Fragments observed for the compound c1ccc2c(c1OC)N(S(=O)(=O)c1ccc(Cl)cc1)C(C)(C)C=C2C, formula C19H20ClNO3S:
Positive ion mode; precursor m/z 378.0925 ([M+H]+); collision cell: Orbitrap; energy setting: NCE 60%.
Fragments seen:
145.0886;0.02 [C10H11N+], 156.0806;0.03 [C11H10N+], 171.0804;0.15 [C12H11O+], 173.0835;0.33, 184.0342;0.03, 188.1069;1.00 [C12H14NO+]
